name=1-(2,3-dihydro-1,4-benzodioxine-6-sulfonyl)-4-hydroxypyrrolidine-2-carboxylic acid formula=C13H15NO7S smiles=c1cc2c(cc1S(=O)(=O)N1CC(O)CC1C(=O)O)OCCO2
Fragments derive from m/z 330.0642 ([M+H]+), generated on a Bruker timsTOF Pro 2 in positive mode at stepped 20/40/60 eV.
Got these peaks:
# BIG PEAKS [>30%]
107.013 [C6H3O2+], 135.045 [C8H7O2+], 199.007 [C8H7O4S+], 284.059 [C12H14NO5S+]
# MID-SIZE PEAKS [5-30%]
86.061 [C4H8NO+], 114.056 [C5H8NO2+], 151.039, 330.064 [C13H16NO7S+]
# SMALL PEAKS [<5%]
68.051 [C4H6N+], 77.039 [C6H5+], 79.019 [C5H3O+], 153.055
